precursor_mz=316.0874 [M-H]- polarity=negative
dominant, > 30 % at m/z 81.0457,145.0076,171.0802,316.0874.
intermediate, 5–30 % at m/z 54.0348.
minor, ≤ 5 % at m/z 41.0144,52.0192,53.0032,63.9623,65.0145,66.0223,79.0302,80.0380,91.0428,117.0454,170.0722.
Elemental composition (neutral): C14H15N5O2S. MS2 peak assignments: 171.0802 C10H9N3-, 145.0076 C4H5N2O2S-, 81.0457 C4H5N2-, 66.0223 C3H2N2-, 65.0145 C3HN2-. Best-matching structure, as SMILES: Cc1cc(NS(=O)(=O)c2cnn(C)c2)n(-c2ccccc2)n1. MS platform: Orbitrap ID-X, MSn scans merged into one pseudo-MS2. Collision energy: NCE 20/40/45/60 merged.
